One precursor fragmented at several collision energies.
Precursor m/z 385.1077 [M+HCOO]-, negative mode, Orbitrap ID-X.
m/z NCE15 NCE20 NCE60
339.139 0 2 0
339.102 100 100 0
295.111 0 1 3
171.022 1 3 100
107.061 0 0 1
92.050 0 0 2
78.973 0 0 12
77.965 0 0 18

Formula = C15H20N2O5S
Smiles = C1(C)(C)CC(CCC(=O)Nc2ccc(S(N)(=O)=O)cc2)C(=O)O1
